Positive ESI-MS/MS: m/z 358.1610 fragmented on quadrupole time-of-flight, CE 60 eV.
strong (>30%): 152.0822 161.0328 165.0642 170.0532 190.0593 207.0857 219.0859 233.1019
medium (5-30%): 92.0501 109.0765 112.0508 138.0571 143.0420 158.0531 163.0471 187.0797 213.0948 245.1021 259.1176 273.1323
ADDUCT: [M+H]+
FORMULA: C14H18F3N7O
PRECURSOR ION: C14H19F3N7O+
NAME: 5-{1-[4-(dimethylamino)-6-(trifluoromethyl)pyrimidin-2-yl]piperidin-3-yl}-2,3-dihydro-1H-1,2,4-triazol-3-one
SMILES: CN(C)c1cc(C(F)(F)F)nc(N2CCCC(c3nc(=O)[nH][nH]3)C2)n1
